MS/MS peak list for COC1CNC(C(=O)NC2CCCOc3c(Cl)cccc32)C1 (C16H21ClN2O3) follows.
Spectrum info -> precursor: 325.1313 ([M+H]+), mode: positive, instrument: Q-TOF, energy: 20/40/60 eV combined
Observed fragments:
181.042:100[C10H10ClO+] 145.084:79 146.074:68 325.132:52[C16H22ClN2O3+] 100.076:38[C5H10NO+] 125.016:24[C7H6Cl+] 131.050:19[C9H7O+] 117.071:15[C9H9+] 141.011:12[C7H6ClO+] 115.055:8[C9H7+] 127.055:6[C10H7+] 68.050:5[C4H6N+] 153.047:4[C9H10Cl+] 91.055:3[C7H7+]
Collision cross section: 180.1
